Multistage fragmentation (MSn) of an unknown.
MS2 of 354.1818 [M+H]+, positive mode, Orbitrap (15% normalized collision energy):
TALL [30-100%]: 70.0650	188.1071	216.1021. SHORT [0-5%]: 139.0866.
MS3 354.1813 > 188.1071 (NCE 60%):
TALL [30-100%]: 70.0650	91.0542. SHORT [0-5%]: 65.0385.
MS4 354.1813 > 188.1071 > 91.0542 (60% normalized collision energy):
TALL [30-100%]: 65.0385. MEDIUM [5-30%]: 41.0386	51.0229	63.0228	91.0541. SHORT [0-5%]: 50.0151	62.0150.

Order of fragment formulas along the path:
C20H24N3O3+ -(C8H10N2O2)-> C12H14NO+ -(C5H7NO)-> C7H7+
From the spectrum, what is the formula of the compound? C20H23N3O3
Assigned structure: COc1ccc(N(C)C(=O)C2CCCN2C(=O)Cc2ccccc2)cn1
